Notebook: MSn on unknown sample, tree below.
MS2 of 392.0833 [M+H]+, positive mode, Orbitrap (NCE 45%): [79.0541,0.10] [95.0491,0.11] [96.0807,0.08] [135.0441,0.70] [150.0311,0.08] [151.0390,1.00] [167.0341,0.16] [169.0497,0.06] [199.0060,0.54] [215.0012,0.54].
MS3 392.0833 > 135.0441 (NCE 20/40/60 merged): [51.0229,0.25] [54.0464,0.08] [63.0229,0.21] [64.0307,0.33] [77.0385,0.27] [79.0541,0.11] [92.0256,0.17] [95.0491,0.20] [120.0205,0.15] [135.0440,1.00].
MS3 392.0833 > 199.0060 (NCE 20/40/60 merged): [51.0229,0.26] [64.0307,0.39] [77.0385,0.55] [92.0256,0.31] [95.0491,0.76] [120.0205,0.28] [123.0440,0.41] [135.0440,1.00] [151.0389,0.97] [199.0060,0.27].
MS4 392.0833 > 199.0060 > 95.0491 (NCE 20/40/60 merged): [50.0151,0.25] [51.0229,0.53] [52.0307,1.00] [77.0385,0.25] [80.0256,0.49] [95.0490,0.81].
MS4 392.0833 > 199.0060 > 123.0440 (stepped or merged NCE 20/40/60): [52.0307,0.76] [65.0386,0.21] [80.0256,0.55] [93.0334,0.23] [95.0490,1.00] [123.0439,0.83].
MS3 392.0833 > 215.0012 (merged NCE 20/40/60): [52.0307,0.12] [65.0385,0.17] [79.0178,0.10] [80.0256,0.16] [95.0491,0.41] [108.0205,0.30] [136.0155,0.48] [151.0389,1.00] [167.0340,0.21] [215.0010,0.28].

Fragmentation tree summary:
C15H22NO7S2+ -(C7H15NO5S2)-> C8H7O2+
C15H22NO7S2+ -(C7H15NO3S)-> C8H7O4S+ -(C2O3S)-> C6H7O+
C15H22NO7S2+ -(C7H15NO3S)-> C8H7O4S+ -(CO2S)-> C7H7O2+
C15H22NO7S2+ -(C7H15NO2S)-> C8H7O5S+
1. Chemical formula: C15H21NO7S2
2. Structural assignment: COc1ccc(S(=O)(=O)N2CCCC(S(C)(=O)=O)CC2)cc1C(=O)O
